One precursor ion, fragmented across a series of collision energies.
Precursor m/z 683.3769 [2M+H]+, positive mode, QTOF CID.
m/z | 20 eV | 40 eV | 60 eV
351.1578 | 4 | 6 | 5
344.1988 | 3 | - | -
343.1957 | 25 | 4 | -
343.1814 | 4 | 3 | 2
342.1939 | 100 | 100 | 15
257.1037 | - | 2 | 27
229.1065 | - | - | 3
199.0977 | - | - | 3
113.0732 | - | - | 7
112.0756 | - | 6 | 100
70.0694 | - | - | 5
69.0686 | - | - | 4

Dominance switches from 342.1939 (C18H24N5O2+) to 112.0756 (C6H10NO+) across the collision energy range.
Label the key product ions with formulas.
342.1939 C18H24N5O2+; 257.1037 C13H13N4O2+; 112.0756 C6H10NO+
What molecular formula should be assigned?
C18H23N5O2
Deduced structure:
O=C(N1CCCCC1)N1CCN(c2cc(=O)n3ccccc3n2)CC1
